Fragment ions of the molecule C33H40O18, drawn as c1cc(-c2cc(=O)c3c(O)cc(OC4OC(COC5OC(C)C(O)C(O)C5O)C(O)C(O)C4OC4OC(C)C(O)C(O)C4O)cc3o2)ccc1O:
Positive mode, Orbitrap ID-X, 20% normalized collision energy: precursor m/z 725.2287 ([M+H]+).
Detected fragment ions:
S [above 30% of base peak]: [271.060 [C15H11O5+]]
M [5-30%]: [85.028 [C4H5O2+]]
W [below 5%]: [71.049 [C4H7O+] 129.054 [C6H9O3+] 579.172 [C27H31O14+]]
